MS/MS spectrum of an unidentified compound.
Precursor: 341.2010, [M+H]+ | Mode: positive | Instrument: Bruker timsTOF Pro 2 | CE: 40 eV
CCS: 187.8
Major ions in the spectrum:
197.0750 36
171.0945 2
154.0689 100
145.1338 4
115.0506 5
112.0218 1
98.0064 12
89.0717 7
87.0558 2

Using [M+H]+, the arithmetic 341.2010 - 1.0073 gives 340.1937 Da for M.
Got 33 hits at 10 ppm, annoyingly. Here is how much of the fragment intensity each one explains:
C16H28N4O2S +1.3 ppm, 95%
C9H25FN10OS +5.8 ppm, 70%
C14H27F3N4S +8.4 ppm, 67%
C12H24N10S +9.1 ppm, 67%
C11H26F2N8S -9.4 ppm, 67%
Top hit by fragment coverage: C16H28N4O2S [+1.3 ppm, RDBE 5]
The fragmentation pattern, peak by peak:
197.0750 C9H13N2OS+, loss of C7H16N2O
154.0689 C8H12NS+, loss of C8H17N3O2
145.1338 C7H17N2O+, loss of C9H12N2OS
115.0506 C4H7N2O2+, loss of C12H22N2S
98.0064 C4H4NS+, loss of C12H25N3O2
89.0717 C3H9N2O+, loss of C13H20N2OS
Identified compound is N-tert-butyl-2-({[(2-tert-butyl-1,3-thiazol-4-yl)methyl]carbamoyl}amino)propanamide; C16H28N4O2S; CC(NC(=O)NCc1csc(C(C)(C)C)n1)C(=O)NC(C)(C)C
